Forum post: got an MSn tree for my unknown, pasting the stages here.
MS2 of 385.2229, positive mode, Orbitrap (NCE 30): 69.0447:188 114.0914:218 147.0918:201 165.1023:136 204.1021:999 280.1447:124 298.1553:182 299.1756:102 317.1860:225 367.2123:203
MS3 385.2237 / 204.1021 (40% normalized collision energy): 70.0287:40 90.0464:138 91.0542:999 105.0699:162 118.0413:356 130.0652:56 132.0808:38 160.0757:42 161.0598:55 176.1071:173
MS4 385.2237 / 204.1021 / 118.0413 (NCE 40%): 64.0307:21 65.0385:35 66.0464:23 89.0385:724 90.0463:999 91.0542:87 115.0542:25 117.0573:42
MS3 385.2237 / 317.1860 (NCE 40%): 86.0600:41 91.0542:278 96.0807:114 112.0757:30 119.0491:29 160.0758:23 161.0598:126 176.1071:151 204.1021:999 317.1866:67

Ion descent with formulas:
C21H29N4O3+, minus C9H15N3O gives C12H14NO2+, minus C4H8NO gives C8H6O+
C21H29N4O3+, minus C3H4N2 gives C18H25N2O3+
ADDUCT	[M+H]+
FORMULA	C21H28N4O3
SMILES	O=C(c1ccc(CNC2CC(Cn3cccn3)CC2O)cc1)N1CCOCC1
